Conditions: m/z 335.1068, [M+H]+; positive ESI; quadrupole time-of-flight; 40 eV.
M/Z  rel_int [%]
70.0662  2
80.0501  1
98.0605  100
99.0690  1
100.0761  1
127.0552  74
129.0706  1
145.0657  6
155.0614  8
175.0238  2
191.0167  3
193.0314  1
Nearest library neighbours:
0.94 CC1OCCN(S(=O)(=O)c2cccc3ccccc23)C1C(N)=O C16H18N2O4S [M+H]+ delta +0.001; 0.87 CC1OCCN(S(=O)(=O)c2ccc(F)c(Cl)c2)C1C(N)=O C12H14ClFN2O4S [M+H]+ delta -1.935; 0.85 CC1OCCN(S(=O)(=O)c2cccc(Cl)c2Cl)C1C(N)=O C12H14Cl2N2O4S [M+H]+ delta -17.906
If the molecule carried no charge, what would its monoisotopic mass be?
334.0987
Candidate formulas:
C16H18N2O4S (+2.4 ppm), C12H17F2N4O3P (-3.3 ppm), C11H16F2N6O2S (-8.5 ppm); 89 CHNOPSFCl formulas within 10 ppm
Which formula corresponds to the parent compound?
C16H18N2O4S
Peak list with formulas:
127.0552 C10H7+; 98.0605 C5H8NO+
Anyone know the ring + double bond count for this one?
9
Proposed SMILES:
CC1OCCN(S(=O)(=O)c2ccc3ccccc3c2)C1C(N)=O
